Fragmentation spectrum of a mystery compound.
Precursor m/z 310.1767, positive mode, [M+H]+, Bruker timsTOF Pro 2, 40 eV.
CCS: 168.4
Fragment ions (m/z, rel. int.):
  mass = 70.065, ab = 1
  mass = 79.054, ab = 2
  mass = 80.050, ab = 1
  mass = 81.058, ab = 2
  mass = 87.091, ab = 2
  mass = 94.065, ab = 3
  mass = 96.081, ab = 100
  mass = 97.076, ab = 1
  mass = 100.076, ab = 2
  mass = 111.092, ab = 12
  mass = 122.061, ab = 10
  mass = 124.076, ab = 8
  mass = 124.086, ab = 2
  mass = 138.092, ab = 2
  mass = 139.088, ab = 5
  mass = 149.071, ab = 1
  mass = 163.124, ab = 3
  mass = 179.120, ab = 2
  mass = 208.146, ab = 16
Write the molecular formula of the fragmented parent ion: C15H24N3O4+. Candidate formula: C15H23N3O4. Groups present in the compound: amide; alcohol; piperidine. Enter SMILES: CC(C)c1noc(CC2(O)CCCN(C(=O)C3(O)CC3)C2)n1. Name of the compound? 1-(1-hydroxycyclopropanecarbonyl)-3-{[3-(propan-2-yl)-1,2,4-oxadiazol-5-yl]methyl}piperidin-3-ol.
